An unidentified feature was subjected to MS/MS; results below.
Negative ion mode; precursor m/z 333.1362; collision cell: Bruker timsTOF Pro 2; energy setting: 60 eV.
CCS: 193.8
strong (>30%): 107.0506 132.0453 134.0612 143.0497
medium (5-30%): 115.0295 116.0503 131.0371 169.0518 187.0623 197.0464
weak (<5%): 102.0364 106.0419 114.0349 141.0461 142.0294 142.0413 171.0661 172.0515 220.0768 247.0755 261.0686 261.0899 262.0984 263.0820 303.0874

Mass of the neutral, [M-H]- basis: 333.1362 + 1.0073 = 334.1435 Da
Mass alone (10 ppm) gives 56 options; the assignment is C19H18N4O2, error +1.5 ppm, RDBE 13.
Fragment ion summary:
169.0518 C9H5N4-, loss of C10H12O2
143.0497 C10H7O-, loss of C9H10N4O
134.0612 C8H8NO-, loss of C11H9N3O
132.0453 C8H6NO-, loss of C11H11N3O
107.0506 C7H7O-, loss of C12H10N4O
Cleaved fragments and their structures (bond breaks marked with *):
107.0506 *Oc1c(*)cccc1C
Best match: Cc1cccc2c1OCCC2NC(=O)c1ccc(-c2ncn[nH]2)cc1 [C19H18N4O2]
